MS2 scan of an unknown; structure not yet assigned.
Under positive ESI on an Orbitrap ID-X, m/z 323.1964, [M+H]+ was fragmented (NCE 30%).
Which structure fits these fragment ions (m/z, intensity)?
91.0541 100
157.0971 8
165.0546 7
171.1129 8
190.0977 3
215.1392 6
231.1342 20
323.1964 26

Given [M+H]+, one obtains M = 323.1964 - 1.0073 = 322.1891 Da.
Formula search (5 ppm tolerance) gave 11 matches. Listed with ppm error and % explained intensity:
C17H26N2O4 -0.4 ppm, 98%
C10H26N8O2S -2.5 ppm, 28%
C18H27FN2S +3.8 ppm, 66%
C14H27FN2O5 -4.0 ppm, 28%
C18H22N6 -4.6 ppm, 66%
Annotation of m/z 171.1129 as C8H15N2O2+ requires C17H26N2O4; C18H22N6 cannot supply it.
Chosen: C17H26N2O4. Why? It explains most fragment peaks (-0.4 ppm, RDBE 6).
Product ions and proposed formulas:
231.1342 C10H19N2O4+, loss of toluene (C7H8)
215.1392 C10H19N2O3+, loss of C7H8O
171.1129 C8H15N2O2+, loss of C9H12O2
157.0971 C7H13N2O2+, loss of C10H14O2
91.0541 C7H7+, loss of C10H20N2O4; benzyl/tropylium
Observed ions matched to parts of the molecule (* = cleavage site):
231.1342 *OCC(O)CN1CCN(C(=O)OCC)CC1
215.1392 *CC(O)CN1CCN(C(=O)OCC)CC1
171.1129 *CN1CCN(C(=O)OCC)CC1
157.0971 *N1CCN(C(=O)OCC)CC1
Compound: CCOC(=O)N1CCN(CC(O)COCc2ccccc2)CC1; Formula: C17H26N2O4
